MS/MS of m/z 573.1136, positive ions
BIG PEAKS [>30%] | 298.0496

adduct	[2M+Na]+
formula	C14H13NO3S
instrument	Bruker timsTOF Pro 2
collision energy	20 eV
ccs	215.6
